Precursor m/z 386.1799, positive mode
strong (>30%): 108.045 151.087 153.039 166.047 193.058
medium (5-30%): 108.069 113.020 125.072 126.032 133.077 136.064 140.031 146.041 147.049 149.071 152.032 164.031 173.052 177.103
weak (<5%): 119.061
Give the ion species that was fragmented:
[M+H]+
Which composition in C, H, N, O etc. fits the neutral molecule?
C20H21F2N5O
Which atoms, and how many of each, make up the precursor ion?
C20H22F2N5O+
What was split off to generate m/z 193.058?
C10H15N3O
Annotated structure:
COc1ccnc(N2CCN(Cc3ccn(-c4ccc(F)cc4F)n3)CC2)c1
Which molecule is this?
1-{[1-(2,4-difluorophenyl)-1H-pyrazol-3-yl]methyl}-4-(4-methoxypyridin-2-yl)piperazine
Instrument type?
Bruker timsTOF Pro 2
CE:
60 eV
Collision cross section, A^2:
189.1
